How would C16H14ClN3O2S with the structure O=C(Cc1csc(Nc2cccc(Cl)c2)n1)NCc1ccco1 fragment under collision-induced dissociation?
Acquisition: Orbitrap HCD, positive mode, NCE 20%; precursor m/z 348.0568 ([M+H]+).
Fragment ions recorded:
Peak m/z	height	annotation
81.033	1.00	C5H5O+
223.009	0.04	C10H8ClN2S+
251.004	0.03	C11H8ClN2OS+
280.031	0.15	C12H11ClN3OS+
303.035	0.19
331.030	0.03	C16H12ClN2O2S+
348.056	0.31	C16H15ClN3O2S+
